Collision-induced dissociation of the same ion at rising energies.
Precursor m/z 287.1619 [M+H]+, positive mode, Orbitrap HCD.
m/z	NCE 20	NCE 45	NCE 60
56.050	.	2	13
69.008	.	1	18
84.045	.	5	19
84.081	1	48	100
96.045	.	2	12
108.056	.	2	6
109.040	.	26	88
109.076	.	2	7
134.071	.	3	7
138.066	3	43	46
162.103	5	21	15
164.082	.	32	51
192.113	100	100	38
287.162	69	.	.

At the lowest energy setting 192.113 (C10H14N3O+) is the base peak; at the highest, 84.081 (C5H10N+) is.
Formula: C14H18N6O
Smiles: O=c1cc(C)nc(N2CCCC(Nc3cnccn3)C2)[nH]1
